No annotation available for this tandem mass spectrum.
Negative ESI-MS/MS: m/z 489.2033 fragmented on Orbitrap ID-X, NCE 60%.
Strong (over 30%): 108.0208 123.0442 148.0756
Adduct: [M+HCOO]-
Formula: C27H28N2O4
Smiles: CCN(C(=O)COc1ccccc1OC)C(c1ccc(OC)cc1)c1c[nH]c2ccccc12
